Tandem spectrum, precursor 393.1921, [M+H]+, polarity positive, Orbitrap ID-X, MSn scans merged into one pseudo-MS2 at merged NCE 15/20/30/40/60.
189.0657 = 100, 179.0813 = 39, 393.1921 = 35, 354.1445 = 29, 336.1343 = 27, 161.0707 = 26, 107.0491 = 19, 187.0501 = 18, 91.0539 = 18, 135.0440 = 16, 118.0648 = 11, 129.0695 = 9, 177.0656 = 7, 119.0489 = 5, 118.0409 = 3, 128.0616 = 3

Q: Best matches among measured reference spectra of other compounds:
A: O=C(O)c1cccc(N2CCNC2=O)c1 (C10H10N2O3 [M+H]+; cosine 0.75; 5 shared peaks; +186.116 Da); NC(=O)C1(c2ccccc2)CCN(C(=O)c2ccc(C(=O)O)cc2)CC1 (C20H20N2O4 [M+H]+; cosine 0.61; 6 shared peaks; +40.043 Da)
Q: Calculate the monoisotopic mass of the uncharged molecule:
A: 392.1848
Q: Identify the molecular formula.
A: C22H24N4O3
Q: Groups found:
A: amide; urea; benzene ring
Q: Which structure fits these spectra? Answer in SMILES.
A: c1(CN(C)C(=O)c2cccc(N3CCNC3=O)c2)ccc(C(=O)NC2CC2)cc1
